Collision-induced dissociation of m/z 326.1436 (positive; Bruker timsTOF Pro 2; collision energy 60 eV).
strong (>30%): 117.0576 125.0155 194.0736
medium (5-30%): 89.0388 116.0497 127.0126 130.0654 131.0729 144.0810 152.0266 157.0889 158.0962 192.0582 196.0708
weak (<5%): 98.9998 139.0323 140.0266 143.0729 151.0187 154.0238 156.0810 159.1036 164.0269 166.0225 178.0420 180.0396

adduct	[M+H]+
precursor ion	C16H22ClFN3O+
formula	C16H21ClFN3O
rdbe	7
groups	amide; tertiary amine; aniline nitrogen; benzene ring; pyrrolidine; aryl chloride
smiles	NC(=O)C1CC(F)CN1Cc1c(Cl)cccc1N1CCCC1
